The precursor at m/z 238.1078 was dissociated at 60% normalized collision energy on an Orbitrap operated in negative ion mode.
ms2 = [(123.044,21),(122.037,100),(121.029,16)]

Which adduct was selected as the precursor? [M-H]-. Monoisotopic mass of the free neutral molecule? 239.1158. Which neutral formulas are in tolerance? C6H18N5O3P (+1.5 ppm), C10H19F2NOS (-1.9 ppm), C13H18FNS (+2.8 ppm), C12H17NO4 (-2.9 ppm); 5 CHNOPSFCl formulas within 5 ppm. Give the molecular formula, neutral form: C12H17NO4. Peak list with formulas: 123.044 C7H7O2-, 122.037 C7H6O2-, 121.029 C7H5O2-. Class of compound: Benzene and substituted derivatives / Phenethylamines. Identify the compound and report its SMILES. CCOC(=O)C(C)(N)Cc1ccc(O)c(O)c1. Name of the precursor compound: Methyldopate.
